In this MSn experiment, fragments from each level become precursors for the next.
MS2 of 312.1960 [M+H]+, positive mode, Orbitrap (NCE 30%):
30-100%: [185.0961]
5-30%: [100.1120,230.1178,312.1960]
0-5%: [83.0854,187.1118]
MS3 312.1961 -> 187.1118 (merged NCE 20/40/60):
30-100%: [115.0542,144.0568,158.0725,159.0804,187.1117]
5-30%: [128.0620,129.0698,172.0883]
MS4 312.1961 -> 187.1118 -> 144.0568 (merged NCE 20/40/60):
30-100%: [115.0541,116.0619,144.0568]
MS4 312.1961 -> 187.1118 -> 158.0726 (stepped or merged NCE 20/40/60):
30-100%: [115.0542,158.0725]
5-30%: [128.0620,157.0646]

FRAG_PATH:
C20H26NO2+ -(C7H11NO)-> C13H15O+ -(C3H7)-> C10H8O+
C20H26NO2+ -(C7H11NO)-> C13H15O+ -(C2H5)-> C11H10O+
{"formula": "C20H25NO2", "name": "N-cyclohexyl-2-(6-methoxy-2-naphthyl)propanamide", "smiles": "COc1ccc2cc(C(C)C(=O)NC3CCCCC3)ccc2c1"}
